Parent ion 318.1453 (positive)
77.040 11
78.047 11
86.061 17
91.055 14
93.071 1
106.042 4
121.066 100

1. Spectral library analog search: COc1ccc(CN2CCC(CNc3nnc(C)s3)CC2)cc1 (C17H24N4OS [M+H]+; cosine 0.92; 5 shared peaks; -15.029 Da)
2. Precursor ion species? [M+H]+
3. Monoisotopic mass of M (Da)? 317.1376
4. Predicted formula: C16H19N3O4
5. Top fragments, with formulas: 121.066 C8H9O+, 91.055 C7H7+, 86.061 C4H8NO+, 78.047 C6H6+, 77.040 C6H5+
6. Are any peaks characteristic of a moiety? 121.066 = methoxybenzyl, 91.055 = benzyl/tropylium, 77.040 = phenyl
7. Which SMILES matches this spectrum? COc1ccc(CC(=O)N2CCOCC2c2nc(C)no2)cc1
8. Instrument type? Bruker timsTOF Pro 2
9. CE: 60 eV
10. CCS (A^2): 175.9
